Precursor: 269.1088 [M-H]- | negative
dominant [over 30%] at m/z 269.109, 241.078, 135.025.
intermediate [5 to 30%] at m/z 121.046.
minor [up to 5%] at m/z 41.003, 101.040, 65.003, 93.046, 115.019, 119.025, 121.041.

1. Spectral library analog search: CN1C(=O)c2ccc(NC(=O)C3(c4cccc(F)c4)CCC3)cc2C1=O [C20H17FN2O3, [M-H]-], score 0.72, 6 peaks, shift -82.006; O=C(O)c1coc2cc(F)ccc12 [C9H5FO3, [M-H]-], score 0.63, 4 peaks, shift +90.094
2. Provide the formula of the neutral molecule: C16H15FN2O
3. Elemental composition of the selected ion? C16H14FN2O-
4. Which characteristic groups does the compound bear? amide, benzene ring, pyridine, aryl fluoride
5. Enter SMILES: O=C(Nc1ccncc1)C1(c2ccc(F)cc2)CCC1
6. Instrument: Orbitrap ID-X, MSn scans merged into one pseudo-MS2
7. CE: merged NCE 20/30/40/60
